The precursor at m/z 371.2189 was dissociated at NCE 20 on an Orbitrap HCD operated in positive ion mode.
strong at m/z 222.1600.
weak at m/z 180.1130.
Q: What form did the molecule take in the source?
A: [M+H]+
Q: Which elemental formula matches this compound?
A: C19H26N6O2
Q: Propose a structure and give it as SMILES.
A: Cc1cn2nc(OCC3CCN(Cc4nc(C(C)C)no4)CC3)ccc2n1
